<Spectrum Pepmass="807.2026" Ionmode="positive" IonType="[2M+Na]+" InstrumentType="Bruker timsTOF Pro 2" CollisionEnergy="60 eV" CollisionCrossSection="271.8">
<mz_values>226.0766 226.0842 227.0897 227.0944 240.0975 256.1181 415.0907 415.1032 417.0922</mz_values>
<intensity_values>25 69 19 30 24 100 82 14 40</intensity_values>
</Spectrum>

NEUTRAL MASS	392.1058
FORMULA	C20H22Cl2N2O2
PRECURSOR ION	C40H44Cl4N4NaO4+
SMILES	c1(Cl)ccc(COc2ccccc2C(=O)N2CCC(C)(CN)C2)c(Cl)c1
NAME	1-(1-{2-[(2,4-dichlorophenyl)methoxy]benzoyl}-3-methylpyrrolidin-3-yl)methanamine
